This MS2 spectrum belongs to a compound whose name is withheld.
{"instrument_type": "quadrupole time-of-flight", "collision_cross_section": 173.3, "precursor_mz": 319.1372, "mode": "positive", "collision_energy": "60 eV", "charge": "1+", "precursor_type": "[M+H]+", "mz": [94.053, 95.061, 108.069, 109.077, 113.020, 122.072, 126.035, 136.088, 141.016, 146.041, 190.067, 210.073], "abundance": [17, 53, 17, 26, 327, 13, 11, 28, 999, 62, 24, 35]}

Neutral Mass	318.1292
Precursor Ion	C16H17F2N4O+
Fragments	210.073 C11H10F2NO+, 141.016 C7H3F2O+, 113.020 C6H3F2+
Formula	C16H16F2N4O
Rdbe	10
Groups	amide, aniline nitrogen, benzene ring, piperazine, pyrimidine, aryl fluoride
Smiles	Cc1nccc(N2CCN(C(=O)c3cccc(F)c3F)CC2)n1
